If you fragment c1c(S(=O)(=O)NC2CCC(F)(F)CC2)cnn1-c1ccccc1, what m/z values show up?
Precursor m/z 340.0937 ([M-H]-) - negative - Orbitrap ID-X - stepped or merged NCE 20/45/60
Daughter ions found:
abundant, >30% | 143.0613 [C9H7N2-] 340.0935 [C15H16F2N3O2S-]
less abundant, 5-30% | 50.0033 [C3N-] 92.0504 [C6H6N-] 141.0458 [C9H5N2-]
low abundance, <5% | 63.9622 [O2S-] 116.0505 320.0874 [C15H15FN3O2S-]
